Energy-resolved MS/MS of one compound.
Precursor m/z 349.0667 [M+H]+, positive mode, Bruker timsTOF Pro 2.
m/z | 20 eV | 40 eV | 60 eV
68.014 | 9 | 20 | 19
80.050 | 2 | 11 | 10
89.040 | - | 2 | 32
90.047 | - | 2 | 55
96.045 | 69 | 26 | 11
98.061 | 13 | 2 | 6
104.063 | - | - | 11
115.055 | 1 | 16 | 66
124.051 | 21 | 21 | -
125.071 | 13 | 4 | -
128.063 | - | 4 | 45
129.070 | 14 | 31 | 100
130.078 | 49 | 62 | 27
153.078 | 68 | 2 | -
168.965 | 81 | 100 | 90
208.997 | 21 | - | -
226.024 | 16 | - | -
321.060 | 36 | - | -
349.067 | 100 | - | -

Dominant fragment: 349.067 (C15H18BrN4O+) at low energy, 129.070 (C10H9+) at high energy.
Q: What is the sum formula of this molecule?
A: C15H17BrN4O
Q: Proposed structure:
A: CCn1cc(C(=O)N2CC(Cc3ccccc3Br)C2)nn1
